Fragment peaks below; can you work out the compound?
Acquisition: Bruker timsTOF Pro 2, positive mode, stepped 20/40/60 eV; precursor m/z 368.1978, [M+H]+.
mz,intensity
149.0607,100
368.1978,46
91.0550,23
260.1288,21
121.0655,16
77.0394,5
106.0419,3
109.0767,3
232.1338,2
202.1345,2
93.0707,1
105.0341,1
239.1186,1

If [M+H]+ is correct, the neutral compound is 368.1978 - 1.0073 = 367.1905 Da.
Considering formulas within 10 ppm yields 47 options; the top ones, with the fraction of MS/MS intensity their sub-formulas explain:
C18H26FN3O4 -0.6 ppm, 99%
C14H25N9OS +0.7 ppm, 99%
C19H30NO4P -2.0 ppm, 100%
C21H25N3O3 +2.5 ppm, 100%
C14H22FN9O2 +6.7 ppm, 100%
Equal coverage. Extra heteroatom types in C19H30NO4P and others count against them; C21H25N3O3 stands (+2.5 ppm, RDBE 11).
Working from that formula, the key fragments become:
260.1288 C15H18NO3+, loss of C6H8N2
149.0607 C9H9O2+, loss of C12H17N3O
121.0655 C8H9O+, loss of C13H17N3O2
91.0550 C7H7+, loss of C14H19N3O3
77.0394 C6H5+, loss of C15H21N3O3; phenyl
Cleavage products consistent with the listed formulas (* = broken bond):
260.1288 *C(=O)C1CCCN(C(=O)c2ccc(C)c(OC)c2)C1
149.0607 *C(=O)c1ccc(C)c(OC)c1
121.0655 *c1ccc(C)c(OC)c1
91.0550 *c1ccc(C)c(*)c1
Record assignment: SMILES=COc1cc(C(=O)N2CCCC(C(=O)Nc3ccc(C)cn3)C2)ccc1C; formula=C21H25N3O3
